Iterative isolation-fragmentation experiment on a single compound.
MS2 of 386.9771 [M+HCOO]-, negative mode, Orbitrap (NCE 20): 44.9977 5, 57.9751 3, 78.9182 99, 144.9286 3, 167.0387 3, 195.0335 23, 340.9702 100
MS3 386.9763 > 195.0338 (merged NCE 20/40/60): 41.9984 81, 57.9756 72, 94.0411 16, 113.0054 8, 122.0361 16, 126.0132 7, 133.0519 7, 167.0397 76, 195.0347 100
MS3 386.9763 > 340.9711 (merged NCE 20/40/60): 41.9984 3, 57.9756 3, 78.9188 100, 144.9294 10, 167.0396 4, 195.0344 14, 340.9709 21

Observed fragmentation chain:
C12H12BrN4O4S- -(C5H5BrO3)-> C7H7N4OS-
C12H12BrN4O4S- -(CH2O2)-> C11H10BrN4O2S-
{"formula": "C11H11BrN4O2S", "smiles": "Cc1nnc(N2CC(NC(=O)c3ccc(Br)o3)C2)s1"}
